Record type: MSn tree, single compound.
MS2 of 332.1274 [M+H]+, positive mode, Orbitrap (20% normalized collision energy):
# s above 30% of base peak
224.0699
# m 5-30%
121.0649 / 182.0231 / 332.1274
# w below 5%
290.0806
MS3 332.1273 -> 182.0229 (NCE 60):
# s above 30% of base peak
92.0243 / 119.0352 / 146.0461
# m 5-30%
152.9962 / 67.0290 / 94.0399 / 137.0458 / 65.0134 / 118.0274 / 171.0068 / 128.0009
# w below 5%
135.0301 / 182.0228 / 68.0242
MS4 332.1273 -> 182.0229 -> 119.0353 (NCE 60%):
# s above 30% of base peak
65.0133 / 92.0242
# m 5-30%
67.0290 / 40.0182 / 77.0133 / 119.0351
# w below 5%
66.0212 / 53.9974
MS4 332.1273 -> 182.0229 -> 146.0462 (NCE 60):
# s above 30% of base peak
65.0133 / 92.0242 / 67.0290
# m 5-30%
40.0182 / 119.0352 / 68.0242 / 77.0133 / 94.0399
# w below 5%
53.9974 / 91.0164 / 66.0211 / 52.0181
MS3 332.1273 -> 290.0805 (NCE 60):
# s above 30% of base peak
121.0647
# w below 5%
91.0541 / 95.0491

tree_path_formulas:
C16H19ClN5O+ -(C10H14O)-> C6H5ClN5+ -(CH2ClN)-> C5H3N4+
C16H19ClN5O+ -(C10H14O)-> C6H5ClN5+ -(ClH)-> C6H4N5+
C16H19ClN5O+ -(C3H6)-> C13H13ClN5O+
Molecular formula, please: C16H18ClN5O
Structural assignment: c12ncn(C(C)C)c1nc(Cl)nc2NCc1ccc(OC)cc1
